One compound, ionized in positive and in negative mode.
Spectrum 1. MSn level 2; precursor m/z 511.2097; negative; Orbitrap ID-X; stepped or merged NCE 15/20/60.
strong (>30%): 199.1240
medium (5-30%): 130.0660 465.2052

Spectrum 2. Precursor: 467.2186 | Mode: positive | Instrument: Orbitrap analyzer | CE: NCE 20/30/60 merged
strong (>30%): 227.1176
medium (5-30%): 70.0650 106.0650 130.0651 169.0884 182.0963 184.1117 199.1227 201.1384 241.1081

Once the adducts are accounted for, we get 466.2115 from 511.2097 as [M+HCOO]-, 466.2113 from 467.2186 as [M+H]+.
Formula	C27H26N6O2
Fragments	from the [M+HCOO]- precursor, 465.2052 C27H25N6O2-; 199.1240 C13H15N2-; 130.0660 C9H8N-
Smiles	O=C(Nc1cccc(Cn2nc3ccccn3c2=O)c1)N1CCCC(c2cc3ccccc3[nH]2)C1
